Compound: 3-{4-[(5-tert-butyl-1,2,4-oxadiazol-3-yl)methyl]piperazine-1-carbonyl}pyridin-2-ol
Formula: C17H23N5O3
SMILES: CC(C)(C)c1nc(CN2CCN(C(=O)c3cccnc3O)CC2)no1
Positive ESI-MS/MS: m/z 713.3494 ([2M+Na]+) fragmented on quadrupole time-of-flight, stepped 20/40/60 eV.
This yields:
368.1696:100
220.1087:59
165.0669:6
144.0055:3
99.0920:3
Collision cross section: 262.9
